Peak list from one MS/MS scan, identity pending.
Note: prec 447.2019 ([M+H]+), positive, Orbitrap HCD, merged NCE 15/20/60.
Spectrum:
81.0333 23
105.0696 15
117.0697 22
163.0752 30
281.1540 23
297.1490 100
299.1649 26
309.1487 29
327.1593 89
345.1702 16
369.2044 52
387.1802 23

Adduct [M+H]+ -> M = 447.2019 - 1.0073 = 446.1946 Da
Formula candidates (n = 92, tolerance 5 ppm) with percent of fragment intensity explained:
C17H30N6O6S -0.3 ppm, 100%
C19H27N8O3P +0.6 ppm, 100%
C24H30O8 +1.2 ppm, 100%
C25H26N4O4 -1.8 ppm, 100%
Tie-break: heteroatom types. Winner C24H30O8 (+1.2 ppm, RDBE 10); runner-up C25H26N4O4 needs more element kinds.
Main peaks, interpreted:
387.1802 C22H27O6+, loss of acetic acid (C2H4O2)
369.2044 C23H29O4+, loss of CH2O4
327.1593 C20H23O4+, loss of C4H8O4
309.1487 C20H21O3+, loss of C4H10O5
299.1649 C19H23O3+, loss of C5H8O5
297.1490 C19H21O3+, loss of C5H10O5
281.1540 C19H21O2+, loss of C5H10O6
163.0752 C10H11O2+, loss of C14H20O6
81.0333 C5H5O+, loss of C19H26O7
Putative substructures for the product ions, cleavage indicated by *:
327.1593 *CC12C(=O)CC(C)C3(CC(c4ccoc4)OC3*)C1CCCC21CO1
81.0333 *C(*)c1ccoc1
Classify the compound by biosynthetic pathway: Terpenoids; Diterpenoids; Colensane and Clerodane diterpenoids
Producer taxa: Teucrium gnaphalodes
The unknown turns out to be Gnaphalidin; its formula is C24H30O8 and its SMILES is CC(=O)OCC12C(=O)CC(C)C3(CC(c4ccoc4)OC3OC(C)=O)C1CCCC21CO1.
